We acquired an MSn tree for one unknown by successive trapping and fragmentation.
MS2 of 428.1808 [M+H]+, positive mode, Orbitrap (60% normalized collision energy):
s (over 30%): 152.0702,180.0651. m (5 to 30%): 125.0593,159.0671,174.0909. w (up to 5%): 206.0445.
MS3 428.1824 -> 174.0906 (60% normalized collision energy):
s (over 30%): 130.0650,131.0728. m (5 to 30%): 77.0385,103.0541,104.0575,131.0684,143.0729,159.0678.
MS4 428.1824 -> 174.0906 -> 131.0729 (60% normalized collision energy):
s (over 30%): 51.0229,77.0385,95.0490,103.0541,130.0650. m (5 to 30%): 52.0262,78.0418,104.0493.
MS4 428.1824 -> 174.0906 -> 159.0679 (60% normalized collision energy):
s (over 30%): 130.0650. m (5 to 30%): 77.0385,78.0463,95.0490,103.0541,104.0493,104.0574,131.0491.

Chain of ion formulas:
C22H26N3O6+ -(C11H14N2O5)-> C11H12NO+ -(C2H3O)-> C9H9N+
C22H26N3O6+ -(C11H14N2O5)-> C11H12NO+ -(CH3)-> C10H9NO+
FORMULA	C22H25N3O6
CLASS	Benzenoids > Benzene and substituted derivatives > Benzoic acids and derivatives
SMILES	O(C)C(=O)c1cc(OC)c(OC)cc1NC(=O)NCCc1c[nH]c2ccc(OC)cc12
